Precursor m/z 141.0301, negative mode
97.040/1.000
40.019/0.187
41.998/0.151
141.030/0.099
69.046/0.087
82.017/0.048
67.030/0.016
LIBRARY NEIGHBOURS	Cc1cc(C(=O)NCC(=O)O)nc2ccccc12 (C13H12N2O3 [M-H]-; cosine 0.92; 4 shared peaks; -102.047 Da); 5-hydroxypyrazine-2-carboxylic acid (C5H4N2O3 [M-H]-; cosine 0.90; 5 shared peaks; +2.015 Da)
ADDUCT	[M-H]-
FORMULA	C5H6N2O3
FRAGMENTS	97.040 C4H5N2O-; 82.017 C3H2N2O-; 69.046 C3H5N2-; 41.998 CNO-
NEUTRAL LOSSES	CO2 (carbon dioxide) to 97.040
SMILES	Cn1cc(C(=O)O)[nH]c1=O
INSTRUMENT	Orbitrap ID-X, MSn scans merged into one pseudo-MS2
COLLISION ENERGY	stepped or merged NCE 15/20/40/60
